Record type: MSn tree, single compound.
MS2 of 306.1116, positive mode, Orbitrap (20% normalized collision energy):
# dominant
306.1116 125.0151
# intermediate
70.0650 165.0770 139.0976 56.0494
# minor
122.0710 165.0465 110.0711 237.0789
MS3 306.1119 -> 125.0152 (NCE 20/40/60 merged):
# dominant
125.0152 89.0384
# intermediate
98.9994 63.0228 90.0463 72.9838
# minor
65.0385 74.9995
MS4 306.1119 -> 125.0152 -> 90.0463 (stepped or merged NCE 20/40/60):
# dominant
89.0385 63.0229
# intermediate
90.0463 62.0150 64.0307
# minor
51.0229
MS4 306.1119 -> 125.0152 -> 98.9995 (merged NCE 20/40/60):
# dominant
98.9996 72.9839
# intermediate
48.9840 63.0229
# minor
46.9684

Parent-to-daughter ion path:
C14H17ClN5O+ -(C7H11N5O)-> C7H6Cl+ -(Cl)-> C7H6+
C14H17ClN5O+ -(C7H11N5O)-> C7H6Cl+ -(C2H2)-> C5H4Cl+
- Adduct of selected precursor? [M+H]+
- What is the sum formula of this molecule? C14H16ClN5O
- What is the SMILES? O=C(NCc1ccc(Cl)cc1)N1CC(Cn2ccnn2)C1
